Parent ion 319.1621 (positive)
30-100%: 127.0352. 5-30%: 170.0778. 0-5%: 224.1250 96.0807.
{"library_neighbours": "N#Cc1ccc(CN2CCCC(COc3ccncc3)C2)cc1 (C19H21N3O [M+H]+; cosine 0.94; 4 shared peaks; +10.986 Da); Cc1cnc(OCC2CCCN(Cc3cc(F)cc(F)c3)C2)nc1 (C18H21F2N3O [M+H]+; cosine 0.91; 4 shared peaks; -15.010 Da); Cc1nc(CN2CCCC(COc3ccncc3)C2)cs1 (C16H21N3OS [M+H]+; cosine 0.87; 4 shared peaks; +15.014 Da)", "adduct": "[M+H]+", "candidate_formulas": "C13H26N4OS2 (+0.1 ppm), C18H20F2N2O (+1.4 ppm), C16H25F2O2P (-3.8 ppm); 15 CHNOPSFCl formulas within 5 ppm", "formula": "C18H20F2N2O", "precursor_ion": "C18H21F2N2O+", "fragments": "170.0778 C9H10F2N+; 127.0352 C7H5F2+; 96.0807 C6H10N+", "groups": "tertiary amine, benzene ring, pyridine, piperidine, aryl fluoride", "smiles": "C1CC(COc2ccncc2)CN(Cc2c(F)cccc2F)C1", "instrument": "Orbitrap ID-X", "collision_energy": "NCE 60%"}
